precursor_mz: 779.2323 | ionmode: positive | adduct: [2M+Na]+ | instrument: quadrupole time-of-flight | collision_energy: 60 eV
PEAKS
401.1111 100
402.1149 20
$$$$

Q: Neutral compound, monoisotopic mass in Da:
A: 378.1214
Q: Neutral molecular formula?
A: C19H20F2N2O2S
